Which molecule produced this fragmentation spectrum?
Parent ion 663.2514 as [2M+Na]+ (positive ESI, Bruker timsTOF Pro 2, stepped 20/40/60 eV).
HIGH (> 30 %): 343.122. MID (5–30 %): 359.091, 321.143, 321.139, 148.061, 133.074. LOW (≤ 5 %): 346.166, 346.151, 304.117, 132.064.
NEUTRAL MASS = 320.1307
PRECURSOR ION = C30H40N8NaO4S2+
FRAGMENTS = 133.074 C6H10N2Na+
FORMULA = C15H20N4O2S
RDBE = 8
GROUPS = primary amine, sulfonamide, benzene ring, imidazole
SMILES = CCn1cc(S(=O)(=O)NC2Cc3ccccc3C2N)nc1C
